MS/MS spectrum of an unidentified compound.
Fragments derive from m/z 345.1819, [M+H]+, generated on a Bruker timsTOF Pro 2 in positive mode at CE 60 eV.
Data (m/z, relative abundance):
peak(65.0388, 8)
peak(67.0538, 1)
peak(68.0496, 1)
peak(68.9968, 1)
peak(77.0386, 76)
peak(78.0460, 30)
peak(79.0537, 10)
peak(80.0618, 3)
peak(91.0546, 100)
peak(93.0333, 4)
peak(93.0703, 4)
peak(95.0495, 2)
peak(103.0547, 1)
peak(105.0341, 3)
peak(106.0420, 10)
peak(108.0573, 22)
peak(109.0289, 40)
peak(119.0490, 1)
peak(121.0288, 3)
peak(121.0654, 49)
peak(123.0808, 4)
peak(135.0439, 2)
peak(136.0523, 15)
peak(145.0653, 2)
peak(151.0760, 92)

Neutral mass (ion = [M+H]+): 345.1819 - 1.0073 = 344.1746 Da.
52 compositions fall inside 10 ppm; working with C19H24N2O4 (+3.0 ppm; RDBE 9).
MS2 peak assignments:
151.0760 C9H11O2+, loss of C10H14N2O2
121.0654 C8H9O+, loss of C11H16N2O3
109.0289 C6H5O2+, loss of C13H20N2O2
91.0546 C7H7+, loss of C12H18N2O4; benzyl/tropylium
77.0386 C6H5+, loss of C13H20N2O4; phenyl
Fragments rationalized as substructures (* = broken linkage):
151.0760 *Cc1cc(OC)cc(OC)c1
109.0289 *C(=O)c1ccoc1C
Hence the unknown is COc1cc(CN2CCC(NC(=O)c3ccoc3C)C2)cc(OC)c1, corresponding to C19H24N2O4.
